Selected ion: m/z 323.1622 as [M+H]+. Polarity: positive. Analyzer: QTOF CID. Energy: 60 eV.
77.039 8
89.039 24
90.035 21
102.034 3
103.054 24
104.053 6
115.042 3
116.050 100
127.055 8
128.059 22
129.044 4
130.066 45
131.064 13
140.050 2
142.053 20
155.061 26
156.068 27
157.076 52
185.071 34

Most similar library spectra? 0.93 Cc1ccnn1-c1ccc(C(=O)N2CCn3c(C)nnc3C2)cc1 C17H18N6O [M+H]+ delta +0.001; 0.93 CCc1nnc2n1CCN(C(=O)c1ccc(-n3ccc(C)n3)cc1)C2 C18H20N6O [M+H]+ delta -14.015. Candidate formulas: C17H18N6O (+2.2 ppm), C19H27ClS (+8.5 ppm), C10H23N6O4P (+9.6 ppm); 39 CHNOPSFCl formulas within 10 ppm. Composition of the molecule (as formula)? C17H18N6O. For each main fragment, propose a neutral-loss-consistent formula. 185.071 C11H9N2O+, 157.076 C10H9N2+, 156.068 C10H8N2+, 130.066 C9H8N+, 116.050 C8H6N+. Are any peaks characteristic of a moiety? 77.039 = phenyl. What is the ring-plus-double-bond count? 12. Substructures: amide, benzene ring, pyrazole. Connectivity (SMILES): c1(-n2ccc(C)n2)ccc(C(=O)N2CCn3c(C)nnc3C2)cc1.
